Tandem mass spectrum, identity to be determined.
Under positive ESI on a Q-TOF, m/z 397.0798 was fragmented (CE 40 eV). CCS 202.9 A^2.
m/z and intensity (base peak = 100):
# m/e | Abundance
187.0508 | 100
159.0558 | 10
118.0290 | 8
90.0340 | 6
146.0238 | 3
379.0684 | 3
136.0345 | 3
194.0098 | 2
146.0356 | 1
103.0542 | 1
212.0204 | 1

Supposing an [M+H]+ ion, M works out to 397.0798 - 1.0073 = 396.0725 Da.
Accurate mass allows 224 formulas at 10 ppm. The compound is C19H16N4O2S2 (+2.7 ppm, 14 rings plus double bonds).
Major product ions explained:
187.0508 C10H7N2O2+, loss of C9H10N2S2
159.0558 C9H7N2O+, loss of C10H10N2OS2
118.0290 C7H4NO+, loss of C12H13N3OS2
90.0340 C6H4N+, loss of C13H13N3O2S2
Structural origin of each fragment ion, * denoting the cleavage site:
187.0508 *C(=O)c1ccc(-c2nnc(C)o2)cc1
159.0558 *c1ccc(-c2nnc(C)o2)cc1
118.0290 *NC(=O)c1ccc(*)cc1
Thus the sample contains 4-(5-methyl-1,3,4-oxadiazol-2-yl)-N-[5-methyl-4-(5-methylthiophen-2-yl)-1,3-thiazol-2-yl]benzamide (C19H16N4O2S2), drawn as Cc1sc(NC(=O)c2ccc(-c3nnc(C)o3)cc2)nc1-c1ccc(C)s1.
